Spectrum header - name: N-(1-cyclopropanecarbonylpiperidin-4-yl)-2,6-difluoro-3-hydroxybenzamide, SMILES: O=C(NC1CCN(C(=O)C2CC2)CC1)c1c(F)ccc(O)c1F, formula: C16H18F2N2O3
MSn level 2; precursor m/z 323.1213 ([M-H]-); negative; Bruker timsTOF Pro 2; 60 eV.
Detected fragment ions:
89.004	100	C6HO-
107.017	2
109.010	43	C6H2FO-
129.016	32	C6H3F2O-
CCS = 184.4
